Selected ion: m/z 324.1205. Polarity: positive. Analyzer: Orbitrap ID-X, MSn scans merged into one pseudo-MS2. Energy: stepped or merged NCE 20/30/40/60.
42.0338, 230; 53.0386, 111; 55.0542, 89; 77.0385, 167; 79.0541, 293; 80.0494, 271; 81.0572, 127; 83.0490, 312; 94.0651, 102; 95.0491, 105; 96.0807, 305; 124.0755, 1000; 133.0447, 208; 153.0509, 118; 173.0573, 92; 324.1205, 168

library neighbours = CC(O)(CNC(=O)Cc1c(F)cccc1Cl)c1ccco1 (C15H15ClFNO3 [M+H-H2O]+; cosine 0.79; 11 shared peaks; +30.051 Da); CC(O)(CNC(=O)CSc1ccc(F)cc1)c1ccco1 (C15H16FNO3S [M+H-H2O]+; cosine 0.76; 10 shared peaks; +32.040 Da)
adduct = [M+H-H2O]+
formula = C17H18F3NO3
rdbe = 8
smiles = CC(O)(CNC(=O)CCc1ccc(C(F)(F)F)cc1)c1ccco1
